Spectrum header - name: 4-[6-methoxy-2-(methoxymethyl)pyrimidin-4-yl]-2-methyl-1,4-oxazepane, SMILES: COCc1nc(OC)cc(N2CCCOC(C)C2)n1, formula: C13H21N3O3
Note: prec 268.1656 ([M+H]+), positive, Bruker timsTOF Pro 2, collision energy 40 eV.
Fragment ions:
strong (>30%): 82.0295 150.0670 [C7H8N3O+] 152.0830 [C7H10N3O+] 163.0785 164.0828 [C8H10N3O+] 177.0906 178.0982 [C9H12N3O+] 182.0933 [C8H12N3O2+] 192.1139 [C10H14N3O+] 210.1245 [C10H16N3O2+] 236.1405 [C12H18N3O2+] 268.1662 [C13H22N3O3+]
